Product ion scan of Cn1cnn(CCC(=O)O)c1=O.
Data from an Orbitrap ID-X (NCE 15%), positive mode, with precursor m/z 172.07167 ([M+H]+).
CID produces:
<peaks>
55.01758  8.0
100.05014  28.9
112.05012  19.5
154.06061  100.0
172.07217  11.8
</peaks>
